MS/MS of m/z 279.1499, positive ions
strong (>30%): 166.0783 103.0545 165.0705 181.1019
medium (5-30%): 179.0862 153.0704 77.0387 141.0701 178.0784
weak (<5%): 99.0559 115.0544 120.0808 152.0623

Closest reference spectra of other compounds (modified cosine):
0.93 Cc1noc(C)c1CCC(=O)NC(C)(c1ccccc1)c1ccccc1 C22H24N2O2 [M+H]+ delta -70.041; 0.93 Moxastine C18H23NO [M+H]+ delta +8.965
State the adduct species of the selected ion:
[M+H]+
Formulas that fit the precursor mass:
C18H18N2O (+2.6 ppm), C8H16F2N8O (+4.0 ppm), C8H19FN8S (-4.0 ppm), C13H18F4N2 (+7.2 ppm), C14H24ClFO2 (-8.1 ppm); 15 CHNOPSFCl formulas within 10 ppm
Formula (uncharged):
C18H18N2O
Suggested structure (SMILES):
C#CCNC(=O)NC(Cc1ccccc1)c1ccccc1
Name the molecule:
1-(1,2-diphenylethyl)-3-(prop-2-yn-1-yl)urea
Instrument:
Bruker timsTOF Pro 2
Energy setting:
40 eV
CCS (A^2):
163.8
